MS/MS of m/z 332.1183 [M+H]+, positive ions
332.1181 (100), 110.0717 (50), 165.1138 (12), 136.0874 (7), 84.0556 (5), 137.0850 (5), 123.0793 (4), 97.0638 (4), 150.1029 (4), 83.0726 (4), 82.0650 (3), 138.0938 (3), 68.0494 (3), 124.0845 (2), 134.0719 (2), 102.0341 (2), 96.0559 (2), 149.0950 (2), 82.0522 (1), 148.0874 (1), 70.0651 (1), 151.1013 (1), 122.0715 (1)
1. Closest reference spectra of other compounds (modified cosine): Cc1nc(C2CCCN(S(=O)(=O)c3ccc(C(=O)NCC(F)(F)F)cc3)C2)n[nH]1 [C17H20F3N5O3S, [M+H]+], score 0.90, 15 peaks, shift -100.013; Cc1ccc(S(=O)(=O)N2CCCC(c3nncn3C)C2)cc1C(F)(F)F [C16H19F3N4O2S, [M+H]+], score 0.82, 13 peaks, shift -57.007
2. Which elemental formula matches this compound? C15H17N5O2S
3. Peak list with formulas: 165.1138 C8H13N4+; 150.1029 C8H12N3+; 136.0874 C7H10N3+; 110.0717 C5H8N3+; 84.0556 C3H6N3+; 83.0726 C5H9N+; 82.0650 C5H8N+
4. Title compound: 2-{[3-(5-methyl-1H-1,2,4-triazol-3-yl)piperidin-1-yl]sulfonyl}benzonitrile
5. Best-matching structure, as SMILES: Cc1nc(C2CCCN(S(=O)(=O)c3ccccc3C#N)C2)n[nH]1
6. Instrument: Bruker timsTOF Pro 2
7. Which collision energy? 20/40/60 eV combined
8. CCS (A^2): 170.3
